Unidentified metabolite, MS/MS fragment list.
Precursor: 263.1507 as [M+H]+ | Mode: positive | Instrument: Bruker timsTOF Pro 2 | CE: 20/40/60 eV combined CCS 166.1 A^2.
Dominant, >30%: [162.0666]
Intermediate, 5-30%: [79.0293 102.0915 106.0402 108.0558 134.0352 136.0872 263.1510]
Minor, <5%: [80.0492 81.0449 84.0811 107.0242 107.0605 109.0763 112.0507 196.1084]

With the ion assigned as [M+H]+, the free molecule has mass 263.1507 - 1.0073 = 262.1434.
There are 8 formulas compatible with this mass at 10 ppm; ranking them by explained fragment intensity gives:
C13H18N4O2 +1.7 ppm, 100%
C8H19ClN8 +5.0 ppm, 72%
C10H19FN4O3 -2.7 ppm, 14%
C11H23N2O3P -4.6 ppm, 12%
In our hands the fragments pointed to C13H18N4O2: +1.7 ppm, RDBE 7.
Can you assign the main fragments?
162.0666 C8H8N3O+, loss of C5H11NO
136.0872 C7H10N3+, loss of C6H9NO2
134.0352 C6H4N3O+, loss of C7H15NO
108.0558 C5H6N3+, loss of C8H13NO2
107.0605 C6H7N2+, loss of C7H12N2O2
106.0402 C5H4N3+, loss of C8H15NO2
102.0915 C5H12NO+, loss of C8H7N3O
81.0449 C4H5N2+, loss of C9H14N2O2
79.0293 C4H3N2+, loss of C9H16N2O2
Rough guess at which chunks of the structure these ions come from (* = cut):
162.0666 *C(=O)Nc1cnc(C2CC2)nc1
136.0872 *Nc1cnc(C2CC2)nc1
102.0915 *NCC1(CO)CC1
81.0449 *c1cnc(*)nc1
Everything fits O=C(NCC1(CO)CC1)Nc1cnc(C2CC2)nc1, a C13H18N4O2 molecule.
